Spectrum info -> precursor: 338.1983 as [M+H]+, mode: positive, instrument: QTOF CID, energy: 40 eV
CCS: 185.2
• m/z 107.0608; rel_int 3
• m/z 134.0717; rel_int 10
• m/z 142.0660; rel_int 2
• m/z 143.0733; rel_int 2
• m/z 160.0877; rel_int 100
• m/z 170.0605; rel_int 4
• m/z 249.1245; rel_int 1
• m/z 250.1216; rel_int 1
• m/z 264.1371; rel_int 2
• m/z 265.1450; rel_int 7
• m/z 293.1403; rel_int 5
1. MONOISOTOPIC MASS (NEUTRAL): 337.1903
2. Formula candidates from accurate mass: C19H23N5O (+2.3 ppm), C13H25F2N5O3 (-4.5 ppm), C17H33Cl2NO (-8.6 ppm), C13H28ClN5O3 (+8.8 ppm); 22 CHNOPSFCl formulas within 10 ppm
3. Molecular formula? C19H23N5O
4. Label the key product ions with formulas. 293.1403 C17H17N4O+, 265.1450 C16H17N4+, 160.0877 C9H10N3+, 134.0717 C7H8N3+
5. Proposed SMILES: Cc1cc(C)n2cc(CNc3ccc(C(=O)N(C)C)c(C)c3)nc2n1
